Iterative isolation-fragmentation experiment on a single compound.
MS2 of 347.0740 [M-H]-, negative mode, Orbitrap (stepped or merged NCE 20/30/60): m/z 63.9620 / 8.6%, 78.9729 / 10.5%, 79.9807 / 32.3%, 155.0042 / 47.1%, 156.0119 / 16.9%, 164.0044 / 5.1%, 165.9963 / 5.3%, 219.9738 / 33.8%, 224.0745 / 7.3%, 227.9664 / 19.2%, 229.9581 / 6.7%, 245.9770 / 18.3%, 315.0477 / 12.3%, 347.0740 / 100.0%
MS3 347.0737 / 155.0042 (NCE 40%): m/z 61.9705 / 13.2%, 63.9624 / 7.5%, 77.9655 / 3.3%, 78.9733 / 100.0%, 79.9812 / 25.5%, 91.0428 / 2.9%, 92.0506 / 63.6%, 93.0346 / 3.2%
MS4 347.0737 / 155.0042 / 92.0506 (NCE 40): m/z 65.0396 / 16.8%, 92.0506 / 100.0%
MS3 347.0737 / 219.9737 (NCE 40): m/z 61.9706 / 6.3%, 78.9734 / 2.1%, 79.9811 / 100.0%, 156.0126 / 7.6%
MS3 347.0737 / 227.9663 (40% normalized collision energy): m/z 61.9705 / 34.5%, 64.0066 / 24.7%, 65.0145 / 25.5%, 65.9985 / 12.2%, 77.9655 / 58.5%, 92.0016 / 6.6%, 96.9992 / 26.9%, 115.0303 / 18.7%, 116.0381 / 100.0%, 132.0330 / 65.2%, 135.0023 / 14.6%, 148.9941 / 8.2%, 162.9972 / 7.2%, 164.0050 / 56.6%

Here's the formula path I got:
C13H19N2O5S2-, minus C7H14NO3S gives C6H5NO2S-
C13H19N2O5S2-, minus C7H13NO gives C6H6NO4S2-
C13H19N2O5S2-, minus C6H15O2 gives C7H4N2O3S2-
Question: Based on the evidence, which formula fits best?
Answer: C13H20N2O5S2
Question: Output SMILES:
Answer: COC1CC(NS(=O)(=O)c2cccc(S(N)(=O)=O)c2)C1(C)C
